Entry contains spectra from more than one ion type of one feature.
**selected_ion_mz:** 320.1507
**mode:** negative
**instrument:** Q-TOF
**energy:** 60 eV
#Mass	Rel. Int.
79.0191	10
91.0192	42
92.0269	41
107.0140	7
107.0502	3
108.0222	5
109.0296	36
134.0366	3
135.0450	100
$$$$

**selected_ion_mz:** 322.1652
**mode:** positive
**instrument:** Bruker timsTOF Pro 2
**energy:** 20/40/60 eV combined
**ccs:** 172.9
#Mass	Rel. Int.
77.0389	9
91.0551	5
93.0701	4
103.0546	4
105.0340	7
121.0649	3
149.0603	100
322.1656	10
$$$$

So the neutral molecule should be 321.1580 from 320.1507 as [M-H]-; 321.1579 from 322.1652 as [M+H]+.
1. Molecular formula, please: C17H23NO5
2. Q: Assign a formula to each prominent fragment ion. from the [M-H]- precursor, 135.0450 C8H7O2-, 109.0296 C6H5O2-, 92.0269 C6H4O-, 91.0192 C6H3O-, 79.0191 C5H3O-
3. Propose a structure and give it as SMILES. O=C(O)C(CNCc1cccc2c1OCCO2)C1CCOCC1
